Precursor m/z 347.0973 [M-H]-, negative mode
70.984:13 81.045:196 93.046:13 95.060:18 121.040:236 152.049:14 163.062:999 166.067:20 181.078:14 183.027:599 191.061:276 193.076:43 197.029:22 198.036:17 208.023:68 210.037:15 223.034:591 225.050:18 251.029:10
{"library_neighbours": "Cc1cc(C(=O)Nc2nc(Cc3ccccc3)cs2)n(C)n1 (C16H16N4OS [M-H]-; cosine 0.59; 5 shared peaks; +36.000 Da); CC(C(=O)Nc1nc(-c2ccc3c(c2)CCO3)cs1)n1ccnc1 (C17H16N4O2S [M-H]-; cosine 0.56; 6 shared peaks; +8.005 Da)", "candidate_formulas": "C19H16N4OS (+0.3 ppm), C11H18ClFN8S (-0.6 ppm), C12H26Cl2N2O3S (+1.3 ppm), C12H21N4O4PS (+7.1 ppm); 96 CHNOPSFCl formulas within 10 ppm", "formula": "C19H16N4OS", "fragments": "223.034 C13H7N2S-, 208.023 C13H6NS-, 121.040 C6H5N2O-, 81.045 C4H5N2-", "groups": "amide; benzene ring; pyrazole; thiazole", "smiles": "Cc1cnn(CC(=O)Nc2nc(-c3ccc4ccccc4c3)cs2)c1", "instrument": "Bruker timsTOF Pro 2", "collision_energy": "60 eV", "ccs": "192.1"}
